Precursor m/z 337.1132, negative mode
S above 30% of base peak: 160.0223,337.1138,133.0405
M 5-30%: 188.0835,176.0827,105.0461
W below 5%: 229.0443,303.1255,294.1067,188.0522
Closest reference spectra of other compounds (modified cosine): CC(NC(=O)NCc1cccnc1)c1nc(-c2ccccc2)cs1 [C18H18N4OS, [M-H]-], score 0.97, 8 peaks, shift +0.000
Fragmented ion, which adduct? [M-H]-
Neutral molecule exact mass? 338.1201
Which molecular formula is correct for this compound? C18H18N4OS
Suggested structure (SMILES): CC(NC(=O)NCc1ccncc1)c1nc(-c2ccccc2)cs1
MS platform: Bruker timsTOF Pro 2
Energy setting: 20 eV
CCS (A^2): 181.2
